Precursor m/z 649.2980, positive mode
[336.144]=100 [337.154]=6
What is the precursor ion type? [2M+Na]+. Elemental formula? C16H19N5O2. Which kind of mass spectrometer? Bruker timsTOF Pro 2. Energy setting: stepped 20/40/60 eV. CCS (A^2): 244.2.
